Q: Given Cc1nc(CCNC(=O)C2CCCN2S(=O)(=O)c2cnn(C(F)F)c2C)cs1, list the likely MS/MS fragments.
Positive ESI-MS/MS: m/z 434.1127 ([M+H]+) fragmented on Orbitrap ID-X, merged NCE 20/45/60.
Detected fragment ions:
INTENSE:
195.0033 / 264.0608
MODERATE:
70.0647 / 85.0103 / 92.0303 / 126.0368 / 434.1119
FAINT:
145.0066 / 147.0365 / 153.0475
